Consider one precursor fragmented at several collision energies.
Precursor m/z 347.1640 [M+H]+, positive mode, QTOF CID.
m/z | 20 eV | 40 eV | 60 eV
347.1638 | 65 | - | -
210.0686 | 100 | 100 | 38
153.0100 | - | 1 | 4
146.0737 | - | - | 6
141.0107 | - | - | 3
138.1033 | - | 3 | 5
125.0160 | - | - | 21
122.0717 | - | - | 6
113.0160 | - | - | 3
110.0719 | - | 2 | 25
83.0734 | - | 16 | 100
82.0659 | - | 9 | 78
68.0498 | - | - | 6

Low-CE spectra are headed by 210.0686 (C11H13ClNO+); high-CE spectra are headed by 83.0734 (C5H9N+).
Formula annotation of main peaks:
210.0686 C11H13ClNO+; 125.0160 C7H6Cl+; 110.0719 C5H8N3+; 83.0734 C5H9N+; 82.0659 C5H8N+
Molecular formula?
C18H23ClN4O
SMILES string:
Cn1c(CN2CCC(Oc3ccccc3Cl)C2)nnc1C1CCC1
Record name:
3-{[3-(2-chlorophenoxy)pyrrolidin-1-yl]methyl}-5-cyclobutyl-4-methyl-4H-1,2,4-triazole
